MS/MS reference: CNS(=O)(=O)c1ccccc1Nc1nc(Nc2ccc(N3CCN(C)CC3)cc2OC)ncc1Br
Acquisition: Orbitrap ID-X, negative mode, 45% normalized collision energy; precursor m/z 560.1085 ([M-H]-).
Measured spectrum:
465.1570: 7 [C22H23N7O3S-]
452.0953: 8
400.1878: 11
372.1690: 11
371.1612: 9
245.1398: 6
230.1165: 8
78.9184: 100 [Br-]
